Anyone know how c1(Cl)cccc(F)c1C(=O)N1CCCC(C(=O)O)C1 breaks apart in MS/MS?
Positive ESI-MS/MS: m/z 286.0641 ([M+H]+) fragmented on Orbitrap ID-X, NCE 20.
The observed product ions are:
156.9852 (100), 240.0588 (40), 268.0535 (71), 286.0644 (22)
